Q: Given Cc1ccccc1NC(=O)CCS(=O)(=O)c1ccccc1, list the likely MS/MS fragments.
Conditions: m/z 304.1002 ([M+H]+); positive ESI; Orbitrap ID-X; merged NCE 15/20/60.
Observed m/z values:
S, > 30 %: 125.0054, 97.0103, 197.0267 | M, 5–30 %: 162.0913, 304.1002, 108.0806, 55.0175 | W, ≤ 5 %: 144.0807, 120.0805, 81.0331, 53.0383, 95.0488
